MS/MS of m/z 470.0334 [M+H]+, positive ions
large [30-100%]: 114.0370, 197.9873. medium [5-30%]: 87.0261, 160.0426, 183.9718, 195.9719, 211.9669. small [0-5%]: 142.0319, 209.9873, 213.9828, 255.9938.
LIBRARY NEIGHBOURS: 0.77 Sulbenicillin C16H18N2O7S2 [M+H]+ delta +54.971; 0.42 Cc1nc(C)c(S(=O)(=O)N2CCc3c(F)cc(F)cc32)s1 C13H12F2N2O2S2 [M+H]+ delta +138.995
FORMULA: C19H17Cl2N3O5S
FRAGMENTS: 213.9828 C9H6Cl2NO+, 211.9669 C9H4Cl2NO+, 197.9873 C9H6Cl2N+, 195.9719 C9H4Cl2N+, 183.9718 C8H4Cl2N+, 160.0426 C6H10NO2S+, 114.0370 C5H8NS+, 87.0261 C4H7S+
CLASS: Organic acids and derivatives > Carboxylic acids and derivatives > Amino acids, peptides, and analogues
NAME: dicloxacillin
SMILES: o1nc(-c2c(Cl)cccc2Cl)c(C(=O)NC2C(=O)N3C2SC(C)(C)C3C(=O)O)c1C
INSTRUMENT: Orbitrap ID-X
COLLISION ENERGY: NCE 60%
